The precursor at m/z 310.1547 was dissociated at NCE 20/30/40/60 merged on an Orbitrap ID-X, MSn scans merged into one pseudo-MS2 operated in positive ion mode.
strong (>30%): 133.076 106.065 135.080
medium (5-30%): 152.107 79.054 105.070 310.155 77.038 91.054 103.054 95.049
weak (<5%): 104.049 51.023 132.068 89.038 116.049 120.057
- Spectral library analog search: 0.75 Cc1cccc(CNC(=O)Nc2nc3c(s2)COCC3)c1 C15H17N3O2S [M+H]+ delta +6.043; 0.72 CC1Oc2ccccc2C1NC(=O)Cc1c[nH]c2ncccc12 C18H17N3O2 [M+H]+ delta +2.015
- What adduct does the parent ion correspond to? [M+H]+
- Which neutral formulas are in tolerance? C18H19N3O2 (-1.0 ppm), C13H19F4N3O (+3.2 ppm), C11H16FN9O (+4.0 ppm); 14 CHNOPSFCl formulas within 5 ppm
- From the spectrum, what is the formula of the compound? C18H19N3O2
- Fragment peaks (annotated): 152.107 C9H14NO+, 135.080 C9H11O+, 133.076 C8H9N2+, 106.065 C7H8N+, 79.054 C6H7+
- What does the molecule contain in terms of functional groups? methoxy; urea; benzene ring; indole
- Structure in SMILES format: COc1cccc(CCNC(=O)Nc2c[nH]c3ccccc23)c1
